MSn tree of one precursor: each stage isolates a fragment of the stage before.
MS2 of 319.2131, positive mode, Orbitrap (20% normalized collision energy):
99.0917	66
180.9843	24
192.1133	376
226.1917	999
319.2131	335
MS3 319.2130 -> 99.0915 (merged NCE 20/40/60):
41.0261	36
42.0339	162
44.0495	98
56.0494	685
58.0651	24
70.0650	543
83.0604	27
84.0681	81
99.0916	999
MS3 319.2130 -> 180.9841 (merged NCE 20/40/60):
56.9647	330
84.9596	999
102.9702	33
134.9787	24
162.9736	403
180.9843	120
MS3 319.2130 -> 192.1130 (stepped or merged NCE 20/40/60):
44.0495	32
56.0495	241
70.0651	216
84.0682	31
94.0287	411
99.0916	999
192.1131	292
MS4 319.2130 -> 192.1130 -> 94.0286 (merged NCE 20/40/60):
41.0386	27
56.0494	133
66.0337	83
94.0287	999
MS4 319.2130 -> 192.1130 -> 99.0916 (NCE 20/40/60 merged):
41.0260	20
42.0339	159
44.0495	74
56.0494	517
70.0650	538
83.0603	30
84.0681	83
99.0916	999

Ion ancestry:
C17H27N4O2+ -(C12H16N2O2)-> C5H11N2+
C17H27N4O2+ -(C7H13NO)-> C10H14N3O+ -(C5H10N2)-> C5H4NO+
C17H27N4O2+ -(C7H13NO)-> C10H14N3O+ -(C5H3NO)-> C5H11N2+
Adduct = [M+H]+
Formula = C17H26N4O2
Smiles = CC1CCCCN1C(=O)CN1CCN(C(=O)c2ccc[nH]2)CC1
